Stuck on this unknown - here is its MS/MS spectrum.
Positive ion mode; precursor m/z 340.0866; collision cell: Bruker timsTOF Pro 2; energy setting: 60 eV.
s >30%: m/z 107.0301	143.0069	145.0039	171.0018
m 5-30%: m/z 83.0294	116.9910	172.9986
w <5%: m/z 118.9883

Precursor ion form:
[M+H]+
Composition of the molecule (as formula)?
C15H15ClFN3O3
Write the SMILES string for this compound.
Cc1nnc(C2CN(C(=O)c3cc(C)c(F)cc3Cl)CCO2)o1
